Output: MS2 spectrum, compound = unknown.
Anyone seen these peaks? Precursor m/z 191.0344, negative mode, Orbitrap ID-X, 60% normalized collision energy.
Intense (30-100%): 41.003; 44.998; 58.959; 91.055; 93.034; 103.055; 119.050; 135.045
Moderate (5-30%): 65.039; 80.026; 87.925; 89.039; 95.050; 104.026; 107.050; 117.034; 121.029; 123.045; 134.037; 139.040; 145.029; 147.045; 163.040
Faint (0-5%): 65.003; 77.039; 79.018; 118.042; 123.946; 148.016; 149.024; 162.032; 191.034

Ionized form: [M-H]-
Write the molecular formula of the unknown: C10H8O4
Which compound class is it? Coumarins and derivatives / Hydroxycoumarins
Detected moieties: phenol, benzene ring
SMILES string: Cc1cc(=O)oc2cc(O)c(O)cc12
What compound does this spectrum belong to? 4-Methylesculetin
